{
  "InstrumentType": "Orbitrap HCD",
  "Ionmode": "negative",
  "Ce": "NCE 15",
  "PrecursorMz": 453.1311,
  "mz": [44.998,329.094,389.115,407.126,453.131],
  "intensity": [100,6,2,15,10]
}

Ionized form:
[M+HCOO]-
Formula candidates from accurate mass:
C10H23F2N6O7P (-1.2 ppm), C25H19F3O2 (-2.0 ppm), C16H21F4N4O2P (-2.3 ppm), C21H25ClO6 (-2.6 ppm), C17H22Cl2N8 (-3.8 ppm); 100 CHNOPSFCl formulas within 5 ppm
Identify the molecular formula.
C21H25ClO6
Q: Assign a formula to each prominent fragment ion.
407.126 C21H24ClO6-; 329.094 C19H18ClO3-
Calc. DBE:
9
Likely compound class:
Organooxygen compounds / Carbohydrates and carbohydrate conjugates
Give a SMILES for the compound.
CCOc1ccc(Cc2cc(C3OC(CO)C(O)C(O)C3O)ccc2Cl)cc1
Name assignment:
Dapagliflozin
